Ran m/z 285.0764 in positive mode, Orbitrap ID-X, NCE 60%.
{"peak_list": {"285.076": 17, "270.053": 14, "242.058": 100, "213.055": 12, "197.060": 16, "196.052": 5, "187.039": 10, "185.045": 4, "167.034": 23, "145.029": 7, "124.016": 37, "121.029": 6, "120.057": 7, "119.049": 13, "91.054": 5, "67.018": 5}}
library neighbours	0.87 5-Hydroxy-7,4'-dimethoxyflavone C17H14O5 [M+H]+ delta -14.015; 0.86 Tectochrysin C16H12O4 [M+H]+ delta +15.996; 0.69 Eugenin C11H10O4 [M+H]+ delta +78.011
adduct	[M+H]+
neutral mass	284.0685
candidate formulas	C8H14ClFN4O4 (+1.3 ppm), C9H9F5N4O (-1.9 ppm), C16H12O5 (+2.3 ppm); 20 CHNOPSFCl formulas within 5 ppm
formula	C16H12O5
neutral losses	CH3 (a methyl radical) to 270.053
name	Genkwanin
smiles	COc1cc(O)c2c(=O)cc(-c3ccc(O)cc3)oc2c1
reported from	Salvia rosmarinus, Daphne genkwa, Salvia yosgadensis, Salvia stenophylla and 88 more
